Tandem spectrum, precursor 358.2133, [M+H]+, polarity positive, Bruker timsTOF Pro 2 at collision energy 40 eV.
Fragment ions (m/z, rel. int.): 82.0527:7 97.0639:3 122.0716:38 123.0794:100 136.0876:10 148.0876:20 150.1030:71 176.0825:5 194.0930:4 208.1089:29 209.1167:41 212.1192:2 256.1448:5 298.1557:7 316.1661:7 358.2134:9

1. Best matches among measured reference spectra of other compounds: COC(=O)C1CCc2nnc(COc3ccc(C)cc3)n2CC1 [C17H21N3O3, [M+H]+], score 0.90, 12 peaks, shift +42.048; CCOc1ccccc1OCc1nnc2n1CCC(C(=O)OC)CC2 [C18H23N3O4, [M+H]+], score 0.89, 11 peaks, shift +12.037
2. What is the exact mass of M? 357.2052
3. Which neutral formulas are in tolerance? C13H27N9OS (+0.3 ppm), C20H27N3O3 (+2.2 ppm), C14H32ClN3O5 (+8.3 ppm), C25H27NO (-9.1 ppm); 41 CHNOPSFCl formulas within 10 ppm
4. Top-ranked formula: C20H27N3O3
5. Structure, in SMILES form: COC(=O)C1CCc2nnc(COc3cc(C)ccc3C(C)C)n2CC1
